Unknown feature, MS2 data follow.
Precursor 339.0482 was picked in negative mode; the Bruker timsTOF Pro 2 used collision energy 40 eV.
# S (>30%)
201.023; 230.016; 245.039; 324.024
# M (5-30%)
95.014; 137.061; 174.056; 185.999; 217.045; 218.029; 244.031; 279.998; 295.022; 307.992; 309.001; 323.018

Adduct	[M-H]-
Precursor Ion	C14H15N2O4S2-
Formula	C14H16N2O4S2
Groups	methoxy, sulfonamide, thioether, benzene ring, pyridine
Name	3,4-dimethoxy-N-[6-(methylsulfanyl)pyridin-3-yl]benzene-1-sulfonamide
Smiles	COc1ccc(S(=O)(=O)Nc2ccc(SC)nc2)cc1OC
